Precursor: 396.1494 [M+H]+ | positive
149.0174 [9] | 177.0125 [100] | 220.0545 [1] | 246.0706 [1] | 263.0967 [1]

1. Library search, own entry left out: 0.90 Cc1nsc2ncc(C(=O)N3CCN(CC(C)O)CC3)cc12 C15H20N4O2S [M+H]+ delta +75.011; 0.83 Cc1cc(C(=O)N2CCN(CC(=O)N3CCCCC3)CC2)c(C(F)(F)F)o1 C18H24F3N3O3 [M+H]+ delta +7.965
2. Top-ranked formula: C20H21N5O2S
3. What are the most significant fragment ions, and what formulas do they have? 177.0125 C8H5N2OS+; 149.0174 C7H5N2S+
4. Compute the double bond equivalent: 13
5. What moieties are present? amide, urea, benzene ring, pyridine, piperazine
6. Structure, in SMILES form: Cc1cccc(NC(=O)N2CCN(C(=O)c3cnc4snc(C)c4c3)CC2)c1
7. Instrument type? Bruker timsTOF Pro 2
8. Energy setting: 40 eV
9. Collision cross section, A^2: 191.2
